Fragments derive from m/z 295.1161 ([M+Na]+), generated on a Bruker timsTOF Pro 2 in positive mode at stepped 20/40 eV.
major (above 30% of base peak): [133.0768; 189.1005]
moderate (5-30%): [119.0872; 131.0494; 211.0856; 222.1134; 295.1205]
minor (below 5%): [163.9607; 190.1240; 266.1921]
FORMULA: C14H16N4O2
PRECURSOR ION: C14H16N4NaO2+
RDBE: 9
SMILES: c1ccc2c(c1)N(Cc1noc(C)n1)CC(C)C(=O)N2
